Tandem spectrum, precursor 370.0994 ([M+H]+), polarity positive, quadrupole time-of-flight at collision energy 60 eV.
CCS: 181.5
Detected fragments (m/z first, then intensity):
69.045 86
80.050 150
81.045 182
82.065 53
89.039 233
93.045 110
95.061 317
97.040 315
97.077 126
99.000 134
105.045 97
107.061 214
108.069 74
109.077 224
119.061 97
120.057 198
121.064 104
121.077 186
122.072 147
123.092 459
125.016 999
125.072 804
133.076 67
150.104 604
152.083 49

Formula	C16H20ClN3O3S
Smiles	CCn1cc(C2CN(S(=O)(=O)c3cccc(C)c3Cl)CCO2)cn1
